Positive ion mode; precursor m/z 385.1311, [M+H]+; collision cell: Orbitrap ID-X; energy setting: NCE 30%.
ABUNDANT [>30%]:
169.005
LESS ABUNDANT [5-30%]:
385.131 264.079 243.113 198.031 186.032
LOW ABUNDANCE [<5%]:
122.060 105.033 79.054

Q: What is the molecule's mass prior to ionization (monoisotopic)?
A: 384.1241
Q: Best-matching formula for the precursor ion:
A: C21H22ClN2O3+
Q: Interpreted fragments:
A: 264.079 C14H15ClNO2+, 198.031 C9H9ClNO2+, 169.005 C8H6ClO2+
Q: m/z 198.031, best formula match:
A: C9H9ClNO2+
Q: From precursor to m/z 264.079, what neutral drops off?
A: C7H7NO
Q: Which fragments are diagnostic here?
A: 105.033 = benzoyl
Q: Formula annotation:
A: C21H21ClN2O3
Q: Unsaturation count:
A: 12
Q: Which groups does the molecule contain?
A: amide; methoxy; benzene ring; piperidine; pyrrolidine; aryl chloride
Q: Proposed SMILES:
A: COc1cc(Cl)ccc1C(=O)N1CC2CC(NC(=O)c3ccccc3)C1C2
